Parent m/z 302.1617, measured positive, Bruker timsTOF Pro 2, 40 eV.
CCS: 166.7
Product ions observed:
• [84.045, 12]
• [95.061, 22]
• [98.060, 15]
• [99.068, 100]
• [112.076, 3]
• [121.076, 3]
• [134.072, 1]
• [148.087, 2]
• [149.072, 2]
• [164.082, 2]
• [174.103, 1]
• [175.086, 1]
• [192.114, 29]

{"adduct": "[M+H]+", "fragments": "192.114 C10H14N3O+, 98.060 C5H8NO+, 95.061 C5H7N2+, 84.045 C4H6NO+", "formula": "C15H19N5O2", "rdbe": "9", "groups": "tertiary amine, morpholine, pyrimidine", "smiles": "CC1OCCN(Cc2ncccn2)C1c1nc(C2CC2)no1"}
